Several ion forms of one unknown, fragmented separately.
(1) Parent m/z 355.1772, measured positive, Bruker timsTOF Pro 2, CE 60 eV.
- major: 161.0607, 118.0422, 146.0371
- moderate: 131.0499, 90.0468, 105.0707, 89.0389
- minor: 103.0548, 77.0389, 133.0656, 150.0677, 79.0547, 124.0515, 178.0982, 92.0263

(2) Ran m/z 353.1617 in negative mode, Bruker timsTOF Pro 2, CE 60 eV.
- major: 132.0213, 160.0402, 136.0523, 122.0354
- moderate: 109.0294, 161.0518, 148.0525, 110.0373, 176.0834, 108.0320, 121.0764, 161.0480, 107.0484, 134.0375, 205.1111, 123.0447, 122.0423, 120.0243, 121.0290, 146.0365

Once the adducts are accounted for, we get 354.1699 from 355.1772 as [M+H]+; 354.1690 from 353.1617 as [M-H]-.
Formula	C19H22N4O3
Fragments	from the [M-H]- precursor, 160.0402 C9H6NO2-, 136.0523 C6H6N3O-, 122.0354 C5H4N3O-, 108.0320 C5H4N2O-, 107.0484 C7H7O-
Smiles	COc1ccc2oc(CNC3CCCN(c4ncc[nH]c4=O)C3)cc2c1
Name	3-(3-{[(5-methoxy-1-benzofuran-2-yl)methyl]amino}piperidin-1-yl)-1,2-dihydropyrazin-2-one
